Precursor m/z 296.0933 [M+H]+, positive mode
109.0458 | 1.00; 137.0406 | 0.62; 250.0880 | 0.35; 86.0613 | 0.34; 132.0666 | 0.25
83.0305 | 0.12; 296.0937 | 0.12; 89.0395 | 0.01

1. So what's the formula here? C14H14FNO5
2. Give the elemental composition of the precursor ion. C14H15FNO5+
3. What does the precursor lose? CH2O2 (formic acid (or H2O + CO)) to 250.0880
4. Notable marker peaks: 109.0458 = fluorobenzyl
5. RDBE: 8
6. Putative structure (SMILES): O=C(O)C1COCCN1C(=O)C1Cc2cc(F)ccc2O1
7. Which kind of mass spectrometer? Bruker timsTOF Pro 2
8. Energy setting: stepped 20/40/60 eV
9. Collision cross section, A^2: 163.0
